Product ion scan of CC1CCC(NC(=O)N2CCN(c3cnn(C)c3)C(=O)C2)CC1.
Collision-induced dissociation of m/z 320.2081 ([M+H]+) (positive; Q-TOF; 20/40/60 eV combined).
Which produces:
83.0608 (88, C4H7N2+), 93.0446 (23, C5H5N2+), 95.0611 (98, C5H7N2+), 96.0561 (41, C4H6N3+), 97.0766 (49, C5H9N2+), 107.0609 (29, C6H7N2+), 110.0721 (230, C5H8N3+), 122.0721 (45, C6H8N3+), 124.0878 (222, C6H10N3+), 136.0879 (48, C7H10N3+), 152.0827 (49, C7H10N3O+), 153.1140 (159, C7H13N4+), 179.0934 (279, C8H11N4O+), 181.1089 (239, C8H13N4O+), 224.1148 (117, C9H14N5O2+), 320.2082 (999, C16H26N5O2+)
CCS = 191.2
